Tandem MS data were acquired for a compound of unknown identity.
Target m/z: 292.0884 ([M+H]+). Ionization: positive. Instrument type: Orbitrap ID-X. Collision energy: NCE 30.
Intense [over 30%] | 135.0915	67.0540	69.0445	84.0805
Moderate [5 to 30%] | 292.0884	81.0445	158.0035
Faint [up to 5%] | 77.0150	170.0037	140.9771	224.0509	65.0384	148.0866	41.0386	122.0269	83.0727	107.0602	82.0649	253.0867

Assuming [M+H]+, subtracting the adduct gives 292.0884 - 1.0073 = 291.0811 Da for the neutral.
Of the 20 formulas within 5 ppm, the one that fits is C11H18ClN3O2S (+1.0 ppm, RDBE 4).
Assigned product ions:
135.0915 C8H11N2+, loss of C3H8ClNO2S
84.0805 C5H10N+, loss of C6H9ClN2O2S
81.0445 C4H5N2+, loss of C7H14ClNO2S
69.0445 C3H5N2+, loss of C8H14ClNO2S
67.0540 C5H7+, loss of C6H12ClN3O2S
Observed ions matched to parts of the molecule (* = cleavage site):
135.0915 *C1CC(Cn2cccn2)C1
84.0805 *CC1CC(N*)C1
81.0445 *Cn1cccn1
69.0445 *n1cccn1
The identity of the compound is O=S(=O)(CCCCl)NC1CC(Cn2cccn2)C1, formula C11H18ClN3O2S.
